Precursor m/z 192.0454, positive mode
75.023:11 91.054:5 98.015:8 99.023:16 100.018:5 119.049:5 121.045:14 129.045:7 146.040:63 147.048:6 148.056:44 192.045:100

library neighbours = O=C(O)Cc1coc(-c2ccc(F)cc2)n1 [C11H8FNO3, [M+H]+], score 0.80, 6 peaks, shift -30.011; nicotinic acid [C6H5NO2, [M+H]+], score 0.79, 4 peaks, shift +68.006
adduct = [M+H]+
neutral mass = 191.0383
candidate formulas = C10H6FNO2 (-0.7 ppm), C5H7ClFN5 (+3.8 ppm)
formula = C10H6FNO2
fragments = 148.056 C9H7FN+; 147.048 C9H6FN+; 146.040 C9H5FN+
groups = carboxylic acid; benzene ring; pyridine; aryl fluoride
smiles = O=C(O)c1cc(F)cc2ccncc12
instrument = Orbitrap ID-X, MSn scans merged into one pseudo-MS2
collision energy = merged NCE 20/40/60
